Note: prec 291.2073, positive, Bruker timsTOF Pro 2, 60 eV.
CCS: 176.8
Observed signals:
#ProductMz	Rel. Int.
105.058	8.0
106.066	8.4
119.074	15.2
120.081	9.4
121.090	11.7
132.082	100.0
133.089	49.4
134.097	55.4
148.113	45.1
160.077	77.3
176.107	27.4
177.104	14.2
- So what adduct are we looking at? [M+H]+
- Anyone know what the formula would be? C17H26N2O2
- What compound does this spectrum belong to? 2-ethyl-N-{2-[1-(hydroxymethyl)cyclopropyl]ethyl}-6-(propan-2-yl)pyridine-3-carboxamide
- Tentative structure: c1(CC)nc(C(C)C)ccc1C(=O)NCCC1(CO)CC1
